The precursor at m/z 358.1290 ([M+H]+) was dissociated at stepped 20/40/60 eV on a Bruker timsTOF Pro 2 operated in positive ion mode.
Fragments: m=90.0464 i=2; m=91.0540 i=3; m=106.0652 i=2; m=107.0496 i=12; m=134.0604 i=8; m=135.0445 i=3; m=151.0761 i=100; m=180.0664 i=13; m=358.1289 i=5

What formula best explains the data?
C19H19NO6
So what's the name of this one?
4-[2-(3,4-dimethoxyphenyl)acetyl]-3,4-dihydro-2H-1,4-benzoxazine-2-carboxylic acid
Top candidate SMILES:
COc1ccc(CC(=O)N2CC(C(=O)O)Oc3ccccc32)cc1OC
